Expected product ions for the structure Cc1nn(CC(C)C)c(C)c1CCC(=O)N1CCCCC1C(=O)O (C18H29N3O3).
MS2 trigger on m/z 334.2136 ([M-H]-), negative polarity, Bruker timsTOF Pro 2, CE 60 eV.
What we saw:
ProductMz:
128.072 148.064 147.057
I(rel):
1.00 0.31 0.07
